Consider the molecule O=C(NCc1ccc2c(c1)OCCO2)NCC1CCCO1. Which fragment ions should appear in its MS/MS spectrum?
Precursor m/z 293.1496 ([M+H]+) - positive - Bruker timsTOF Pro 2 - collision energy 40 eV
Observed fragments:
[149.0600]=100; [123.0443]=8; [121.0654]=6; [102.0915]=30; [85.0650]=33; [84.0812]=8; [67.0546]=6
CCS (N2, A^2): 167.6
